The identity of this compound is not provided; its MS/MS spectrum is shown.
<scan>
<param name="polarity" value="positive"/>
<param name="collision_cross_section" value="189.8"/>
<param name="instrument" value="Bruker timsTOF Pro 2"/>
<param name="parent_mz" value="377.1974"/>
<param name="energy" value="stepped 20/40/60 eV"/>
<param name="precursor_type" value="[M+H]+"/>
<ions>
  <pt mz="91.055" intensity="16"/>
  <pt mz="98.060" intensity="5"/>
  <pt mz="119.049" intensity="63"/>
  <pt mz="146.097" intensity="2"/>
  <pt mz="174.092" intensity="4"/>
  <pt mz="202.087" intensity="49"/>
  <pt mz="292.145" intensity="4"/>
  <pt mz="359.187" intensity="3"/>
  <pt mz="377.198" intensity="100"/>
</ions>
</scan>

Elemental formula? C22H24N4O2. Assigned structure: CCCn1c(NC(=O)c2cccc(CN3CCCC3=O)c2)nc2ccccc21. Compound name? 3-[(2-oxopyrrolidin-1-yl)methyl]-N-(1-propyl-1H-1,3-benzodiazol-2-yl)benzamide.
